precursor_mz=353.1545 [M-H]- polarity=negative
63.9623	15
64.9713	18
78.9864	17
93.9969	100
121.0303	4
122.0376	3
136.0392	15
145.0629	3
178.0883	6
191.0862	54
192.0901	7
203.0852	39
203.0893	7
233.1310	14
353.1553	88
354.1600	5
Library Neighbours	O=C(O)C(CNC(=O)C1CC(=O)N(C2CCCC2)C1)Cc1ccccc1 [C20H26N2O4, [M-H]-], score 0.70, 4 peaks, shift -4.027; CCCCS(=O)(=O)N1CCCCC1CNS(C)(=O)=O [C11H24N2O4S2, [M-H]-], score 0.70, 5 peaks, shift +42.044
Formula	C17H26N2O4S
Fragments	203.0852 C8H15N2O2S-; 191.0862 C7H15N2O2S-; 93.9969 CH4NO2S-
Rdbe	6
Smiles	CS(=O)(=O)NC1CCCCC1NCc1cccc2c1OCCCO2
Instrument	Bruker timsTOF Pro 2
Collision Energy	40 eV
Ccs	179.4
